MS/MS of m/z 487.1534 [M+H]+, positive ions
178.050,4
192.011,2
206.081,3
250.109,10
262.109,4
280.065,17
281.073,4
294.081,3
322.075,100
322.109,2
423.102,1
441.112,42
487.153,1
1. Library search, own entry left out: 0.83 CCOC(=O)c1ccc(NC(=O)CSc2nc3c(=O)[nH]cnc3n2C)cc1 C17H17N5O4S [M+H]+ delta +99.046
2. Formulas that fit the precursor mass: C16H28ClFN6O6S (-0.5 ppm), C23H32FO4PS2 (-0.5 ppm), C25H22N6O3S (-2.6 ppm); 203 CHNOPSFCl formulas within 5 ppm
3. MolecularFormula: C25H22N6O3S
4. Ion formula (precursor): C25H23N6O3S+
5. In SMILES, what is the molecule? CCOC(=O)c1ccccc1NC(=O)CSc1nnc2c3cc(-c4ccc(C)cc4)nn3ccn12
6. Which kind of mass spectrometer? Orbitrap ID-X
7. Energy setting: 30% (normalized)
